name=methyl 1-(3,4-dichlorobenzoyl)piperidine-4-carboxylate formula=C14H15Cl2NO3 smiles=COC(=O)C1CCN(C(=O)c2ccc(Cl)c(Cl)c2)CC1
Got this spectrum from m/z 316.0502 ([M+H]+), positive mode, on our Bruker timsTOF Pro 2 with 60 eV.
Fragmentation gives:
strong (>30%): 108.984 [C6H2Cl+] 144.961 [C6H3Cl2+]
medium (5-30%): 172.956 [C7H3Cl2O+] 172.967
